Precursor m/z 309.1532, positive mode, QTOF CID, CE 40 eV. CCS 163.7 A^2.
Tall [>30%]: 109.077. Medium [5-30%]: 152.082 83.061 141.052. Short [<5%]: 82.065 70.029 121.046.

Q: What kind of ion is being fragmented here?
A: [M+H]+
Q: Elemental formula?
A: C15H18F2N4O
Q: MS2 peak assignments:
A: 152.082 C7H10N3O+; 141.052 C8H7F2+; 83.061 C4H7N2+
Q: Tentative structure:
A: CC(NC(=O)NCCc1ccc(F)cc1F)c1cnn(C)c1
